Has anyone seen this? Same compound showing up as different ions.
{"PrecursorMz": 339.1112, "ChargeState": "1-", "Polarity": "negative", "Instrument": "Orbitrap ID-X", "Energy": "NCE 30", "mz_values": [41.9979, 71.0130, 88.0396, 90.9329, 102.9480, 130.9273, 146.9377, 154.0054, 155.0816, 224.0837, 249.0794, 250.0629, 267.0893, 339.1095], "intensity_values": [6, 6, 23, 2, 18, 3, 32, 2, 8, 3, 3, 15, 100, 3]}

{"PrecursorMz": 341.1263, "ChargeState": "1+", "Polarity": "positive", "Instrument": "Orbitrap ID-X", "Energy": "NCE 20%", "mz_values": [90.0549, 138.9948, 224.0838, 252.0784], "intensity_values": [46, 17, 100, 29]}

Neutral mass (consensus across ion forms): 340.1185 from 339.1112 as [M-H]-, 340.1190 from 341.1263 as [M+H]+
Formula	C16H21ClN2O4
Fragments	from the [M-H]- precursor, 267.0893 C13H16ClN2O2-, 250.0629 C13H13ClNO2-, 249.0794 C13H14ClN2O-, 224.0837 C12H15ClNO-, 41.9979 CNO-
Smiles	CC(C)CC(NC(=O)c1ccc(Cl)cc1)C(=O)NCCC(=O)O
